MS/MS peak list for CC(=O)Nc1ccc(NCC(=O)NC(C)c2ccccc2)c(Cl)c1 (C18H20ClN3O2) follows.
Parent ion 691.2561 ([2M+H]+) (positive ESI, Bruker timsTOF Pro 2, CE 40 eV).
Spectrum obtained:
mz 105.0706 abundance 50 ion C8H9+
mz 197.0485 abundance 53 ion C9H10ClN2O+
mz 242.0694 abundance 100 ion C10H13ClN3O2+
mz 346.1322 abundance 14 ion C18H21ClN3O2+
Ion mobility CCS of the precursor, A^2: 254.7
